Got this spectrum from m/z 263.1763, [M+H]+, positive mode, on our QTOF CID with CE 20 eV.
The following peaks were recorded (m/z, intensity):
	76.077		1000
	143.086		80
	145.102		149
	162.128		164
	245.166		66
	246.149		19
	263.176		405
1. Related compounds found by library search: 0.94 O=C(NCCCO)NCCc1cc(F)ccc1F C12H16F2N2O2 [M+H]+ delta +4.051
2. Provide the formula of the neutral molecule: C15H22N2O2
3. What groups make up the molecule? alcohol, urea, benzene ring
4. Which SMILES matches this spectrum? CC1(CNC(=O)NCCCO)Cc2ccccc2C1
